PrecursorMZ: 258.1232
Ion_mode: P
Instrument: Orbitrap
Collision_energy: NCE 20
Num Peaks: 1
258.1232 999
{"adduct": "[M+H]+", "neutral_mass": "257.1164", "candidate_formulas": "C11H19ClF3N (+0.4 ppm), C9H16ClN7 (+1.4 ppm), C14H15N3O2 (-2.0 ppm), C6H17ClFN7O (-3.1 ppm), C9H15F4N3O (+3.1 ppm); 7 CHNOPSFCl formulas within 5 ppm", "formula": "C14H15N3O2"}
